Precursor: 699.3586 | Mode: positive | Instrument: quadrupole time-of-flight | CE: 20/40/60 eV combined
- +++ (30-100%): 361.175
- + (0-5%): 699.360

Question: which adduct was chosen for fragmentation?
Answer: [2M+Na]+
Question: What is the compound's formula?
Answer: C17H26N2O5
Question: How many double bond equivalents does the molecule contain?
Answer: 6
